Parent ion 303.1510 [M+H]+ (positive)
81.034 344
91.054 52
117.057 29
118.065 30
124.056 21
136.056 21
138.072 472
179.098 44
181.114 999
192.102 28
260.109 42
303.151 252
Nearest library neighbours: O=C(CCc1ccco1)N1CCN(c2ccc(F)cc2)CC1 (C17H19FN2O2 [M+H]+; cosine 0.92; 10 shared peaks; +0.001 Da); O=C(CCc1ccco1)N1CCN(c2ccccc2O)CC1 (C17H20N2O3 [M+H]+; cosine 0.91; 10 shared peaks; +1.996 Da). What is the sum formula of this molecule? C17H19FN2O2. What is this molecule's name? 1-[4-(2-fluorophenyl)piperazin-1-yl]-3-(furan-2-yl)propan-1-one. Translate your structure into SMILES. O=C(CCc1ccco1)N1CCN(c2ccccc2F)CC1. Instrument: Bruker timsTOF Pro 2. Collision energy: 20/40/60 eV combined. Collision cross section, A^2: 171.2.
